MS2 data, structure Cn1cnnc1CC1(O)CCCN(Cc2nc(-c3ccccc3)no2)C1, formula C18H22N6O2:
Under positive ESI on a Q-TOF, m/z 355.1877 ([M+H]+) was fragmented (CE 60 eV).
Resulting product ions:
- large, over 30%: 98.0718 [C4H8N3+] 112.0764 [C6H10NO+]
- medium, 5 to 30%: 94.0655 [C6H8N+] 108.0817 [C7H10N+] 110.0717 [C5H8N3+] 124.0512 [C5H6N3O+] 131.0611 [C8H7N2+] 148.0877 [C8H10N3+] 162.1027 [C9H12N3+] 166.0982 [C8H12N3O+] 178.0972 [C9H12N3O+] 191.1299 [C10H15N4+]
Collision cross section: 181.4
